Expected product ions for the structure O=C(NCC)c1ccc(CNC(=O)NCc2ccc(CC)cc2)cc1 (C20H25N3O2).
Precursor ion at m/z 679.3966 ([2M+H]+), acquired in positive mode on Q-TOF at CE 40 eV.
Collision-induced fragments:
large, over 30% at m/z 119.0860; 150.0915; 162.0919.
medium, 5 to 30% at m/z 106.0660; 268.1685; 280.1720; 340.2028.
